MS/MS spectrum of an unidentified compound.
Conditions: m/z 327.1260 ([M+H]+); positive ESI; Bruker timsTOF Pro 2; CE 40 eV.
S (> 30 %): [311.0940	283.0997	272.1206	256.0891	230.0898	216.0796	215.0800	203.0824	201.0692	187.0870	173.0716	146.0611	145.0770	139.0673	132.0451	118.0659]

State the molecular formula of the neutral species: C17H15FN4O2. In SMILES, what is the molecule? c1(C2CC2)cc(C(=O)N(C)c2ncccc2F)c2c(C)noc2n1.
